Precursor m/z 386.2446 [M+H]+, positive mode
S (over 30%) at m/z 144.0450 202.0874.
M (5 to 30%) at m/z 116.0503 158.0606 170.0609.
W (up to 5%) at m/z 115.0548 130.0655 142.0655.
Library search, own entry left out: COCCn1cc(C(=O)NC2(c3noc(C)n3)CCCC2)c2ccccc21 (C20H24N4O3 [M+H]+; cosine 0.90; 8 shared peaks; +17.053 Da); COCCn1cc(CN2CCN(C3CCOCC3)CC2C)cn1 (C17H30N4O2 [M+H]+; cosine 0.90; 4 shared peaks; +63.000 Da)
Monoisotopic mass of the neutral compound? 385.2365
Formula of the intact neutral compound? C22H31N3O3
Key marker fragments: 130.0655 = indolylmethyl (quinolinium)
Substructures: amide; methoxy; tertiary amine; benzene ring; indole; piperidine; morpholine
Top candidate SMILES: COCCn1cc(C(=O)N2CCC(CN3CCOCC3)CC2)c2ccccc21
Instrument: Bruker timsTOF Pro 2
Which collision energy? 60 eV
Collision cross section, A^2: 191.7
